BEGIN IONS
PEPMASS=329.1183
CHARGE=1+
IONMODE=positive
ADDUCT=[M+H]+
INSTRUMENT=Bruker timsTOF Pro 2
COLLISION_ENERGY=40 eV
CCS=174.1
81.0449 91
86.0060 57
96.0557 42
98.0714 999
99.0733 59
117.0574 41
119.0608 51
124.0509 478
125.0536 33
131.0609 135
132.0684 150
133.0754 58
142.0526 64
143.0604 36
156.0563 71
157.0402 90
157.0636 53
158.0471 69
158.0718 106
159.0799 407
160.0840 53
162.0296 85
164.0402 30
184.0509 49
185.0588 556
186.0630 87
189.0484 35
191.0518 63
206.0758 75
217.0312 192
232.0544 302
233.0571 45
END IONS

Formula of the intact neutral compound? C15H16N6OS. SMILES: CSc1cnn(-c2ccccc2)c1NC(=O)Nc1ccn(C)n1.
